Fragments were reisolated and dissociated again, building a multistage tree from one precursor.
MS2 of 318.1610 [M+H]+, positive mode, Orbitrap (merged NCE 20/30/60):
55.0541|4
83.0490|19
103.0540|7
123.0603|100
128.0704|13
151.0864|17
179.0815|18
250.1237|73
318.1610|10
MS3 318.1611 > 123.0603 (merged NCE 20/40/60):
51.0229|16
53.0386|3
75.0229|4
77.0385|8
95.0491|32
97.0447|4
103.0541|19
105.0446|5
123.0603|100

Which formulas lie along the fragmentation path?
C17H21FN3O2+ -(C9H13N3O2)-> C8H8F+
1. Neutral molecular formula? C17H20FN3O2
2. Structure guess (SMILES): Cc1ccc(CNC(=O)C2OCCC2Cn2cccn2)cc1F
